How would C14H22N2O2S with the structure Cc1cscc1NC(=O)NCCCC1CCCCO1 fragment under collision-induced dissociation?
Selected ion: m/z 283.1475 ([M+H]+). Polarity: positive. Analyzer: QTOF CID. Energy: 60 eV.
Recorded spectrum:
                      idx                       M/Z    relative abundance [%]                       Ion
                        1                    67.054                         6                     C5H7+
                        2                    70.065                         6                    C4H8N+
                        3                    79.054                         4                     C6H7+
                        4                    80.050                        96                    C5H6N+
                        5                    81.057                       100                    C5H7N+
                        6                    97.011                         8                    C5H5S+
                        7                    99.014                        17                   C4H5NS+
                        8                   112.022                         4                   C5H6NS+
                        9                   114.037                        45                   C5H8NS+
